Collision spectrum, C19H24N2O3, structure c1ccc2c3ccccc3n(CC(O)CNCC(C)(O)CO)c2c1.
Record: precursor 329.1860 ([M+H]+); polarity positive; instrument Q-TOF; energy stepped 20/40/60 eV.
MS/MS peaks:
- peak(102.0919, 3) [C5H12NO+]
- peak(151.0551, 2) [C12H7+]
- peak(152.0629, 10)
- peak(153.0696, 7)
- peak(167.0733, 4) [C12H9N+]
- peak(168.0807, 2) [C12H10N+]
- peak(180.0815, 100) [C13H10N+]
- peak(191.0735, 3) [C14H9N+]
- peak(194.0967, 7) [C14H12N+]
- peak(204.0810, 4) [C15H10N+]
- peak(205.0875, 3)
- peak(206.0963, 14) [C15H12N+]
- peak(253.1340, 6) [C16H17N2O+]
- peak(293.1648, 3) [C19H21N2O+]
- peak(311.1759, 12) [C19H23N2O2+]
- peak(329.1869, 70) [C19H25N2O3+]
Ion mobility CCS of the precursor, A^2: 171.5
